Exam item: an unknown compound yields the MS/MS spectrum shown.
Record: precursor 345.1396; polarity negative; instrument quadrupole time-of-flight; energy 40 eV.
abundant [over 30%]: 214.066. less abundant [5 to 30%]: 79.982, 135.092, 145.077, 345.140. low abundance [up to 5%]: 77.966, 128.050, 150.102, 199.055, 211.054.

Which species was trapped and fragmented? [M-H]-
Write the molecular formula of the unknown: C17H22N4O2S
Predicted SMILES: n1c2c(c(S(=O)(=O)NC3Cc4ccccc4C3N)n1C)CCCC2
